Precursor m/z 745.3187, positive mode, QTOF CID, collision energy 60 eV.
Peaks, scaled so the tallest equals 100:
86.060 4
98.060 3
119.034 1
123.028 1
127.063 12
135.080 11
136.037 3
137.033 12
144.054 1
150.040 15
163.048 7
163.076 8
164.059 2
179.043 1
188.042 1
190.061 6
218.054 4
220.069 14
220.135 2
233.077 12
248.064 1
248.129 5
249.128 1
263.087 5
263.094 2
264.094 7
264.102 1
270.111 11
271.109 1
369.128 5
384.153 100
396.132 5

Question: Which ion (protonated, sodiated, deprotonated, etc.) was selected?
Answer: [2M+Na]+
Question: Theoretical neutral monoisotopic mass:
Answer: 361.1638
Question: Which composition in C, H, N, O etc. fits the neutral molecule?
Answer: C18H23N3O5
Question: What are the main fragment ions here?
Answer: 384.153 C18H23N3NaO5+; 270.111 C14H17NNaO3+; 220.069 C8H11N3NaO3+; 190.061 C9H8N3O2+; 163.076 C10H11O2+; 163.048 C6H8N2NaO2+; 137.033 C4H6N2NaO2+; 135.080 C9H11O+
Question: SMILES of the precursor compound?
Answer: N1(C(=O)COc2c(C)cccc2C)CCOCC1c1noc(COC)n1
